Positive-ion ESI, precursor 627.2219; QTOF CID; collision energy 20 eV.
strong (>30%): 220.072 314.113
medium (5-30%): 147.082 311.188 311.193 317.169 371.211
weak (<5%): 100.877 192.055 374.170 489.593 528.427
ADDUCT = [2M+H]+
FORMULA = C16H15N3O4
PRECURSOR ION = C32H31N6O8+
SMILES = O=C(O)c1cnc(C(=O)N2CCCC2c2ccc(O)cc2)cn1
